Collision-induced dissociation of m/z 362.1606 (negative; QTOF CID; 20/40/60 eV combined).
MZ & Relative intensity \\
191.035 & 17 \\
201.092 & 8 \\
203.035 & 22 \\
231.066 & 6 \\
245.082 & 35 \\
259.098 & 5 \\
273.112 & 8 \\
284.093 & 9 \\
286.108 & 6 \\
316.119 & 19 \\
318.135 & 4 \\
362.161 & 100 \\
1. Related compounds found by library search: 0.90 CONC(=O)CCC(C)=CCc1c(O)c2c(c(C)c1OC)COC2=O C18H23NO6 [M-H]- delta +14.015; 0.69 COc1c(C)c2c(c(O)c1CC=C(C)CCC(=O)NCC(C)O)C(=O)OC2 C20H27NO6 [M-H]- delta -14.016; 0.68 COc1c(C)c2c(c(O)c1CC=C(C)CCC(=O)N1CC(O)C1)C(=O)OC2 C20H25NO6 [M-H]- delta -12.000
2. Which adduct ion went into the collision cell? [M-H]-
3. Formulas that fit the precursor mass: C19H25NO6 (-0.9 ppm), C11H27ClFN5O5 (-1.6 ppm), C15H27ClFN5S (+5.2 ppm), C13H26F4N3O2P (-5.5 ppm), C14H29Cl2F2N3O (+6.3 ppm); 55 CHNOPSFCl formulas within 10 ppm
4. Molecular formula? C19H25NO6
5. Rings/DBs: 8
6. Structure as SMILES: CCONC(=O)CCC(C)=CCc1c(O)c2c(c(C)c1OC)COC2=O
